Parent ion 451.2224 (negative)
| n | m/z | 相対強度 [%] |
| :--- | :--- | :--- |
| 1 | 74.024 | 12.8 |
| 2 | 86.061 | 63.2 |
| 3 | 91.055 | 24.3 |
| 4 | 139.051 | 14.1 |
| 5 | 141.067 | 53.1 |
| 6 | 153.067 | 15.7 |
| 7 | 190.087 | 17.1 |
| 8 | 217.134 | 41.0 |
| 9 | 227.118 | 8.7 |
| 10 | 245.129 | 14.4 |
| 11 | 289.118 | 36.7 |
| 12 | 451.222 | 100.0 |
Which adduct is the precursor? [M-H]-. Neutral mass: 452.2311. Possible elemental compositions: C15H34F2N4O9 (+0.6 ppm), C14H29F5N8O3 (+3.1 ppm), C26H32N2O5 (-3.2 ppm), C22H42ClO3PS (+3.5 ppm); 71 CHNOPSFCl formulas within 5 ppm. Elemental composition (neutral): C26H32N2O5. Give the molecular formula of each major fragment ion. 289.118 C15H17N2O4-; 245.129 C14H17N2O2-; 217.134 C13H17N2O-; 190.087 C11H12NO2-; 153.067 C7H9N2O2-; 141.067 C6H9N2O2-; 91.055 C7H7-; 86.061 C4H8NO-. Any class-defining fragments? 74.024 = glycinate. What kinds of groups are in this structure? carboxylic acid; ester; amide; secondary amine; benzene ring. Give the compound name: Delapril. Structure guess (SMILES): CCOC(=O)C(CCc1ccccc1)NC(C)C(=O)N(CC(=O)O)C1Cc2ccccc2C1. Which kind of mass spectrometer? Orbitrap ID-X. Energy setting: NCE 20/30/60 merged.
